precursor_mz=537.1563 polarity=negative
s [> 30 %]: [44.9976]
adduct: [M+HCOO]-
neutral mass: 492.1583
formula: C25H30Cl2N2O4
smiles: C1CN(C(=O)C(C)Oc2ccc(Cl)cc2C)CCN(C(=O)C(C)Oc2ccc(Cl)cc2C)C1
instrument: Orbitrap ID-X
collision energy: merged NCE 15/20/60
